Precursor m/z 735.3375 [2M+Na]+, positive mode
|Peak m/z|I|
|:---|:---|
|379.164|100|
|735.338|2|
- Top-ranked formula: C20H24N2O4
- Which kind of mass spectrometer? Bruker timsTOF Pro 2
- Which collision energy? 20 eV
- Collision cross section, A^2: 275.3
